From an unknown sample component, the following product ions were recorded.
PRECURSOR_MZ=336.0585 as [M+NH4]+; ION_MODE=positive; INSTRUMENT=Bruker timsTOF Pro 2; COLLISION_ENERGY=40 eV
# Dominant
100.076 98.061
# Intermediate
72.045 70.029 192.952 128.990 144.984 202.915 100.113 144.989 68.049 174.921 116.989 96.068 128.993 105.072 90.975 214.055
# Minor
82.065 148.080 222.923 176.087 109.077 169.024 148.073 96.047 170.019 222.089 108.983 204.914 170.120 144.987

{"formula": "C12H12ClFN2O3S", "name": "2-chloro-N-(3-cyanooxolan-3-yl)-6-fluoro-N-methylbenzene-1-sulfonamide", "smiles": "CN(C1(C#N)CCOC1)S(=O)(=O)c1c(F)cccc1Cl"}
